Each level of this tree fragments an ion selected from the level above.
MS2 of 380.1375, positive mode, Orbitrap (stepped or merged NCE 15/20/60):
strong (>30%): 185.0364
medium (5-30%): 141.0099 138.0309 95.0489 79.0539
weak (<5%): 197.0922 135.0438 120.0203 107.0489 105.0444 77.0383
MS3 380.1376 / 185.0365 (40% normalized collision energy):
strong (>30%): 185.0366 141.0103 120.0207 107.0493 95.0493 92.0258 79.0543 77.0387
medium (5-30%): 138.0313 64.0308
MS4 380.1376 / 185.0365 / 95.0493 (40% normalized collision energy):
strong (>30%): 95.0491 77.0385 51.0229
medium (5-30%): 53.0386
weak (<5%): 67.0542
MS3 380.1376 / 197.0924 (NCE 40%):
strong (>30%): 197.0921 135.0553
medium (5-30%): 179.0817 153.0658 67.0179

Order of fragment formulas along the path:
C18H23ClN3O4+, minus C9H13N3O2 gives C9H10ClO2+
Give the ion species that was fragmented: [M+H]+
Predicted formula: C18H22ClN3O4
What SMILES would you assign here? COc1cc(CNC(=O)c2n[nH]c3c2CC(C)OC3C)cc(Cl)c1OC
